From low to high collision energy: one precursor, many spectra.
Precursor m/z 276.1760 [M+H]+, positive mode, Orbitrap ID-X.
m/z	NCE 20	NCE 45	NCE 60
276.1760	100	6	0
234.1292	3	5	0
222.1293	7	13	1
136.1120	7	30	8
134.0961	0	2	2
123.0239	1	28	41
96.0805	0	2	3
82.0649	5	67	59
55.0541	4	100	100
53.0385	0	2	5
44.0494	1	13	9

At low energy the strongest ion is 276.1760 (C17H23FNO+), but at high energy 55.0541 (C4H7+) outgrows it.
Q: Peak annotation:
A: 222.1293 C13H17FNO+, 136.1120 C9H14N+, 123.0239 C7H4FO+, 82.0649 C5H8N+, 55.0541 C4H7+, 44.0494 C2H6N+
Q: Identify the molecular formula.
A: C17H22FNO
Q: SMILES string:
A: O=C(CC1CCN(CC2CC2)CC1)c1ccc(F)cc1
